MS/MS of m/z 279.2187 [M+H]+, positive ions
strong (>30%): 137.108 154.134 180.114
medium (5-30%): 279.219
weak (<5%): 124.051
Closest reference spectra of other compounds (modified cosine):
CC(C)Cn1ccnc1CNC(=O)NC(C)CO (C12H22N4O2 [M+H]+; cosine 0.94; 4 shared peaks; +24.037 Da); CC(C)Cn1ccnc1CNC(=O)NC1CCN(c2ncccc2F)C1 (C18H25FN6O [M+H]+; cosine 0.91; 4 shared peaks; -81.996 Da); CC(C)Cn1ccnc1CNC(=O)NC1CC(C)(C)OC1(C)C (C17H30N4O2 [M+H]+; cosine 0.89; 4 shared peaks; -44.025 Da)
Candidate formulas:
C12H27FN4O2 (-1.4 ppm), C15H26N4O (+2.7 ppm), C13H31N2O2P (-3.2 ppm), C14H31ClN2O (-3.8 ppm), C14H30O5 (+7.5 ppm); 7 CHNOPSFCl formulas within 10 ppm
Write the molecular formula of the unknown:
C15H26N4O
What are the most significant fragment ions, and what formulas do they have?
180.114 C9H14N3O+; 154.134 C8H16N3+; 137.108 C8H13N2+
Candidate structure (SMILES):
CC(C)Cn1ccnc1CNC(=O)NC1CCCC1C
Compound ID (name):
1-(2-methylcyclopentyl)-3-{[1-(2-methylpropyl)-1H-imidazol-2-yl]methyl}urea
MS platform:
Bruker timsTOF Pro 2
CE:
20 eV
Collision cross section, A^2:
173.5
